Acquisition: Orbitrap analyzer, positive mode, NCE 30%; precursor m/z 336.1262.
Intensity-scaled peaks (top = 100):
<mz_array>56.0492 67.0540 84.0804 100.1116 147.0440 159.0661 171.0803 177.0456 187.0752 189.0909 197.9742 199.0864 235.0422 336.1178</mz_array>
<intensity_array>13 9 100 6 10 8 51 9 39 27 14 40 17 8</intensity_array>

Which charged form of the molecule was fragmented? [M+H]+. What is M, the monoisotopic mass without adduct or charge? 335.1191. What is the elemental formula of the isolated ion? C17H22NO4S+. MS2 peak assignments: 235.0422 C12H11O3S+, 171.0803 C12H11O+, 84.0804 C5H10N+, 67.0540 C5H7+, 56.0492 C3H6N+. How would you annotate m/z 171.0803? C12H11O+. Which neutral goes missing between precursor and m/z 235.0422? C5H11NO. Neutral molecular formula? C17H21NO4S. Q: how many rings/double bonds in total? 8. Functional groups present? sulfonamide, benzene ring. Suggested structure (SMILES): CCOc1ccc2cc(S(=O)(=O)NCC3CCCO3)ccc2c1.
